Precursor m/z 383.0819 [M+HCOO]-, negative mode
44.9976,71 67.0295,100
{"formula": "C17H14N4O2S", "fragments": "67.0295 C3H3N2-", "smiles": "c1ccn(C(CNC(=O)c2ccc3ncsc3c2)c2ccco2)n1", "instrument": "Orbitrap ID-X", "collision_energy": "60% (normalized)"}
